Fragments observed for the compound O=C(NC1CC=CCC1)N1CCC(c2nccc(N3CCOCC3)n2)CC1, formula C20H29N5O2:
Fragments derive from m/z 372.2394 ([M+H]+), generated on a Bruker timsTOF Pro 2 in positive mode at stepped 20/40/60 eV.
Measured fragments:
strong (>30%): 232.1452 [C13H18N3O+] 275.1513 [C14H19N4O2+] 372.2403 [C20H30N5O2+]
medium (5-30%): 204.1139 [C11H14N3O+] 247.1562 [C13H19N4O+] 249.1718 [C13H21N4O+]
weak (<5%): 174.1033 [C10H12N3+] 205.1213 206.1293 [C11H16N3O+] 217.1215 218.1285 [C12H16N3O+] 230.1297 [C13H16N3O+]
